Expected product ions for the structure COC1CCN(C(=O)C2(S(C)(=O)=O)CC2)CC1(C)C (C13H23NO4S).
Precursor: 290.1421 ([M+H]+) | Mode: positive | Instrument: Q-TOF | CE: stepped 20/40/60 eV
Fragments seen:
147.0116|100 [C5H7O3S+];258.1165|93 [C12H20NO3S+];95.0860|59 [C7H11+];176.0382|39 [C6H10NO3S+];290.1425|12 [C13H24NO4S+];78.9849|10 [CH3O2S+];85.0285|7;149.0083|6;164.0379|4 [C5H10NO3S+];62.9902|4 [CH3OS+]
67.0544|4 [C5H7+];178.0353|3;68.0257|3 [C4H4O+];93.0702|2 [C7H9+]
Collision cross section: 161.8
